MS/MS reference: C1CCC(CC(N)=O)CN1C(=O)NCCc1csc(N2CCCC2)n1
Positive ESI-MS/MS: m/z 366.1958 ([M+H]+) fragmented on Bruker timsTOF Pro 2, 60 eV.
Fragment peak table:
tall, > 30 %: [181.0800]
medium, 5–30 %: [85.0115, 139.0332, 168.0726, 179.0645, 224.0863]
short, ≤ 5 %: [97.0768, 112.0221, 126.0920, 127.0332]
CCS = 186.0
